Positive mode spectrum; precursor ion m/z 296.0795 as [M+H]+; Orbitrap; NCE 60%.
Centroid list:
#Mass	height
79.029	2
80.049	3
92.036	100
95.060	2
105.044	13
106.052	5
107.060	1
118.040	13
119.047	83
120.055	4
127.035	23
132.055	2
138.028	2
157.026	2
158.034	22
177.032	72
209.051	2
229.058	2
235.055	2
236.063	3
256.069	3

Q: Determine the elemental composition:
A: C14H9F4N3
Q: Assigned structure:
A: N#Cc1ccc(NCc2cc(F)cc(C(F)(F)F)c2)cn1
